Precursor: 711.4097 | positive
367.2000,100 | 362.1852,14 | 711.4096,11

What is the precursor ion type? [2M+Na]+. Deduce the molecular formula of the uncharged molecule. C20H28N2O3. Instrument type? Bruker timsTOF Pro 2. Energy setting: 20 eV. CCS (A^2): 256.2.
